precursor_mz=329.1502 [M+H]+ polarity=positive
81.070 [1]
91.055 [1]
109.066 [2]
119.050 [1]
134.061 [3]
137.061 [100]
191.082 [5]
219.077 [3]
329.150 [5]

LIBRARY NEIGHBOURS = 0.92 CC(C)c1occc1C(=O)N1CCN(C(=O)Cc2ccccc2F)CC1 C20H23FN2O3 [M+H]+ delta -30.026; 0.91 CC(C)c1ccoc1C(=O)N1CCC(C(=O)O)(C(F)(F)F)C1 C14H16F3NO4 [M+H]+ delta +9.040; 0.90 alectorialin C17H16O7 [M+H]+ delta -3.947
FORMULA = C18H20N2O4
PRECURSOR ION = C18H21N2O4+
FRAGMENTS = 191.082 C10H11N2O2+; 137.061 C8H9O2+; 134.061 C8H8NO+
SMILES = CNC(=O)C1CN(C(=O)c2occc2C(C)C)c2ccccc2O1
INSTRUMENT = Bruker timsTOF Pro 2
COLLISION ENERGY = 20 eV
CCS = 173.0
